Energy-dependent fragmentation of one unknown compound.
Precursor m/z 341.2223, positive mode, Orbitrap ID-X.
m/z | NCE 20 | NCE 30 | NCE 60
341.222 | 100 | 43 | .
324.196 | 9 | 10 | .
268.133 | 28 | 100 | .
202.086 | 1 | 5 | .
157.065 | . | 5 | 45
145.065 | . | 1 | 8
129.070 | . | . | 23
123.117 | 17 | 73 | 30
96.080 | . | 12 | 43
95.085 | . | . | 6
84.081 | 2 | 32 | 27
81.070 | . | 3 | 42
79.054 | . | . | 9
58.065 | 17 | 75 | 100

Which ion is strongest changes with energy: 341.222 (C21H29N2O2+) at the low end, 58.065 (C3H8N+) at the high end.
- Which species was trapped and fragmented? [M+H]+
- What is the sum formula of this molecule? C21H28N2O2
- Propose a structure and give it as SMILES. O=C(COc1ccc2ccccc2c1)NC1CC(C)(C)NC(C)(C)C1
